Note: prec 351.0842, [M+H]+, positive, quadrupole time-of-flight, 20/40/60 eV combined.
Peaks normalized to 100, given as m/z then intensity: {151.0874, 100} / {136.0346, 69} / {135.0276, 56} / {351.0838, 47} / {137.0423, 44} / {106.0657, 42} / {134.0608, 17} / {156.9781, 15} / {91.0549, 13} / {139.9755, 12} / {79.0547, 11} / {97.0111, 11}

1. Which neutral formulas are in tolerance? C9H24ClN4O2PS2 (+0.7 ppm), C17H6N10 (-2.2 ppm), C16H18N2O3S2 (+3.0 ppm), C10H12F2N6O6 (-4.9 ppm); 126 CHNOPSFCl formulas within 10 ppm
2. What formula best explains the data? C16H18N2O3S2
3. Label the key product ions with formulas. 151.0874 C8H11N2O+, 137.0423 C8H9S+, 136.0346 C8H8S+, 135.0276 C8H7S+, 106.0657 C7H8N+
4. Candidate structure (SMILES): CCc1cccc(C(=O)NC2CC(C)S(=O)(=O)c3sccc32)n1
